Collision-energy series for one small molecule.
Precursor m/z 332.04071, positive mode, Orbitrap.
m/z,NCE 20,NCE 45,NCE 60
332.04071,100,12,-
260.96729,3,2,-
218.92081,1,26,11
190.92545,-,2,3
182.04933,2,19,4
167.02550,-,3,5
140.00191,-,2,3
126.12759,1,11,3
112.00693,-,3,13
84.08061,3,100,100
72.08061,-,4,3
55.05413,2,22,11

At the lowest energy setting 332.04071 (C14H20BrClNO+) is the base peak; at the highest, 84.08061 (C5H10N+) is.
Ionized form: [M+H]+. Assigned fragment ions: 218.92081 C7H5BrClO+, 182.04933 C10H11ClO+, 126.12759 C8H16N+, 112.00693 C6H5Cl+, 84.08061 C5H10N+, 55.05413 C4H7+. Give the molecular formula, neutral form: C14H19BrClNO. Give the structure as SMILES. Clc1cc(Br)ccc1OCCCCN1CCCC1.
